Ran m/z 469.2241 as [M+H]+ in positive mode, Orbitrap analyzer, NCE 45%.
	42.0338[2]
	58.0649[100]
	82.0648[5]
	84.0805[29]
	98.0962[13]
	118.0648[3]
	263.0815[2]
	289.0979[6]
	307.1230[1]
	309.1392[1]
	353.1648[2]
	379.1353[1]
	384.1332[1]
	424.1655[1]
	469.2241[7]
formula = C28H28N4O3
fragments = 58.0649 C3H8N+
smiles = CN(C)CC1CCn2cc(c3ccccc32)C2=C(C(=O)NC2=O)c2cn(c3ccccc23)CCO1
name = Ruboxistaurin
